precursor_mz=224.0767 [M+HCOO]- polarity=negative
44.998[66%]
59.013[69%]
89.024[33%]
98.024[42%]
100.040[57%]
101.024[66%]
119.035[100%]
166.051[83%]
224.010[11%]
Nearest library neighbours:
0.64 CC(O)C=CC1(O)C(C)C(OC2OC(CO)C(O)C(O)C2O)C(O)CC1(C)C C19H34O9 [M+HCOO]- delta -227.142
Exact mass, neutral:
179.0794
Formula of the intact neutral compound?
C6H13NO5
Determine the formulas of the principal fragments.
119.035 C4H7O4-, 101.024 C4H5O3-, 59.013 C2H3O2-
DBE:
1
Instrument:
Orbitrap ID-X
Collision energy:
20% (normalized)
